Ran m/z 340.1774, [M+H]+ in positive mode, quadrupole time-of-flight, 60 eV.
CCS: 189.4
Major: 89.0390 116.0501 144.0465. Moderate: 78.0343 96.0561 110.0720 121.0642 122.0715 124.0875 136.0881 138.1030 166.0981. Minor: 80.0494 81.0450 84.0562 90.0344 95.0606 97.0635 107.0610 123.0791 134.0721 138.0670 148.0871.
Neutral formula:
C18H21N5O2
Predicted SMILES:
Cc1n[nH]c(C2CCOC2CN(C)C(=O)c2ccc(C)c(C#N)c2)n1
